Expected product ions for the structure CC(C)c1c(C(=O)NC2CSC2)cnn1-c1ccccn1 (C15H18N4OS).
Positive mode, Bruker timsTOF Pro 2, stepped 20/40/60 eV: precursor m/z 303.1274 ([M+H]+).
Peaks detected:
73.0110:22[C3H5S+] 78.0341:24[C5H4N+] 146.0733:10 170.0728:6[C10H8N3+] 186.1030:11[C11H12N3+] 188.1188:19[C11H14N3+] 214.0981:100[C12H12N3O+] 303.1281:77[C15H19N4OS+]
